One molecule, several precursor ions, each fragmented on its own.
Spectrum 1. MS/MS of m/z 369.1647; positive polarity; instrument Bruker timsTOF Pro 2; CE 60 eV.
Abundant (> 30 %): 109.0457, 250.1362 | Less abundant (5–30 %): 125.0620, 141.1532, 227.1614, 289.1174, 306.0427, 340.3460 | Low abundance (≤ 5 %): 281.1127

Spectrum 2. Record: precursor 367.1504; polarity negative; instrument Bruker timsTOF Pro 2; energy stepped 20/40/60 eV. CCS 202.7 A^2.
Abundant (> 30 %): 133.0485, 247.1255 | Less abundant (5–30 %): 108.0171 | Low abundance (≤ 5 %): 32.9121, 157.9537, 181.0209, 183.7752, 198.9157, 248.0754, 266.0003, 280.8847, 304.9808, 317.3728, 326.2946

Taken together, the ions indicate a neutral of 368.1574 from 369.1647 as [M+H]+; 368.1577 from 367.1504 as [M-H]-.
Q: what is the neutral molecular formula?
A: C18H25FN2O3S
Q: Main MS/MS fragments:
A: from the [M+H]+ precursor, 281.1127 C14H18FN2OS+, 109.0457 C7H6F+
Q: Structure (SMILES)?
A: CCCCS(=O)(=O)N1CCCC1C(=O)NC1CCc2cc(F)ccc21
